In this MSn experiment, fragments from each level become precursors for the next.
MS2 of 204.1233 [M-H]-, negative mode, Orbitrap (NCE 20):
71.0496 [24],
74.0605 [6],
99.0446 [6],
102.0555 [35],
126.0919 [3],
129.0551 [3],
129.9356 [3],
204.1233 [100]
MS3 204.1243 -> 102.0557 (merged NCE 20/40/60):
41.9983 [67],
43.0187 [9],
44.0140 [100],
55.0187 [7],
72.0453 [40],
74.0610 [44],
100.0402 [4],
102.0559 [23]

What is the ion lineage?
C9H18NO4- -(C5H10O2)-> C4H8NO2-
Best-fit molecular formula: C9H19NO4
What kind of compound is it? Fatty Acyls / Fatty amides
Predicted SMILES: CC(C)(CO)C(O)C(=O)NCCCO
